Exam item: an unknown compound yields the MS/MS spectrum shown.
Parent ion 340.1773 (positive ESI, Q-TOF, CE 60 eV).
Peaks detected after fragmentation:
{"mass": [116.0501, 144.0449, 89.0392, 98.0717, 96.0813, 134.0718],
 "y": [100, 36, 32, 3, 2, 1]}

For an [M+H]+ ion, the uncharged species has mass 340.1773 - 1.0073 = 339.1700 Da.
Accurate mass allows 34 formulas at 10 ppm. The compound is C18H21N5O2 (+1.5 ppm, 11 rings plus double bonds).
Going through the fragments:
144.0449 C9H6NO+, loss of C9H16N4O
116.0501 C8H6N+, loss of C10H16N4O2
89.0392 C7H5+, loss of C11H17N5O2
The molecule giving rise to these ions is Cc1cc(C#N)ccc1C(=O)N1CCCC(O)(Cc2nncn2C)C1 (C18H21N5O2).
